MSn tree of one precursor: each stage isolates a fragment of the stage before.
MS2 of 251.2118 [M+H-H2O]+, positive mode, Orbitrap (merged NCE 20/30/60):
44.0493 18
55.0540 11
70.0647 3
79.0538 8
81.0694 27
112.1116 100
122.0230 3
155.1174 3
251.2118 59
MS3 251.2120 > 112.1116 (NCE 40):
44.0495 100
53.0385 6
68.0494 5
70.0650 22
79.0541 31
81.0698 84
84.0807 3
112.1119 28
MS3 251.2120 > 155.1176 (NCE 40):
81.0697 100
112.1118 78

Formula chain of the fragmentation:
C15H27N2O+ -(C8H13NO)-> C7H14N+
C15H27N2O+ -(C7H12)-> C8H15N2O+
{"formula": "C15H28N2O2", "smiles": "CN(CC1(O)CCCC1)C(=O)NC1CCCCCC1"}
